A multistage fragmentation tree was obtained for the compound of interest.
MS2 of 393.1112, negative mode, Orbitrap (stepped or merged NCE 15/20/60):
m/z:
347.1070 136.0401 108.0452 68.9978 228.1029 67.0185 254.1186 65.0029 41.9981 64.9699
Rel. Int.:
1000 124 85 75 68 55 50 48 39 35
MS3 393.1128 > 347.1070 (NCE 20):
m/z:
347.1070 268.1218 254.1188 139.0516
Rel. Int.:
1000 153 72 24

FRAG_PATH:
C18H21N2O6S- -(CH2O2)-> C17H19N2O4S-
{"adduct": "[M+HCOO]-", "formula": "C17H20N2O4S", "smiles": "CNS(=O)(=O)c1cc(C(=O)N2CCC(c3ccccc3C)C2)co1"}
